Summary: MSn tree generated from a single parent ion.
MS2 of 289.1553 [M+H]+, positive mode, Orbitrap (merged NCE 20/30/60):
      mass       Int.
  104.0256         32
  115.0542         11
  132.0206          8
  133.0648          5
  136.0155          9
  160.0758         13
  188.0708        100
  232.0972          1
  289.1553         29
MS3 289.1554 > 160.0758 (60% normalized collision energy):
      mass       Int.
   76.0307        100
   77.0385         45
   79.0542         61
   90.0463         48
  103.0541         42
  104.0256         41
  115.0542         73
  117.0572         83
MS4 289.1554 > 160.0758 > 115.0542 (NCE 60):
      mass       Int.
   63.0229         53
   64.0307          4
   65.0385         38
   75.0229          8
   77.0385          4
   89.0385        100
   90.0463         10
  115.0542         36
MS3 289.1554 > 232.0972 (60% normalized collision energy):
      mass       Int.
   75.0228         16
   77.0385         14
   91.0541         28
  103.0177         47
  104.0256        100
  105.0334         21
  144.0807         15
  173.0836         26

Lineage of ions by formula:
C16H21N2O3+ -(C6H11NO2)-> C10H10NO+ -(CH3NO)-> C9H7+
C16H21N2O3+ -(C3H7N)-> C13H14NO3+
1. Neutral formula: C16H20N2O3
2. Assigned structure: COC1CCN(C(=O)c2ccc(C(=O)NC3CC3)cc2)C1
